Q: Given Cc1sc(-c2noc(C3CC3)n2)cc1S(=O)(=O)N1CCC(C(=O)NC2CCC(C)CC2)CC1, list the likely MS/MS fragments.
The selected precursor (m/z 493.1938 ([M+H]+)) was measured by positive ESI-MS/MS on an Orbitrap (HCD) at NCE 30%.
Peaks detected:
69.033[38] "C4H5O+"; 82.065[4] "C5H8N+"; 97.101[8] "C7H13+"; 114.127[36] "C7H16N+"; 191.048[18] "C6H11N2O3S+"; 225.196[2] "C13H25N2O+"; 269.005[20] "C10H9N2O3S2+"; 287.142[31] "C13H23N2O3S+"; 288.116[2]; 298.031[33] "C11H12N3O3S2+"; 312.046[2] "C12H14N3O3S2+"; 352.078[100] "C15H18N3O3S2+"; 380.073[51] "C16H18N3O4S2+"; 397.099[3] "C16H21N4O4S2+"; 425.167[11] "C19H29N4O3S2+"; 493.193[15] "C23H33N4O4S2+"
